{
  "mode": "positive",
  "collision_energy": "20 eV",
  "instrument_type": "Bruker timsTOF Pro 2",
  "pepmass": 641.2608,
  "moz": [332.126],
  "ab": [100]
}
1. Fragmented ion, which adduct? [2M+Na]+
2. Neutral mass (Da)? 309.1365
3. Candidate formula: C19H19NO3
4. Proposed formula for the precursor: C38H38N2NaO6+
5. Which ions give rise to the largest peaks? 332.126 C19H19NNaO3+
6. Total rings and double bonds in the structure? 11
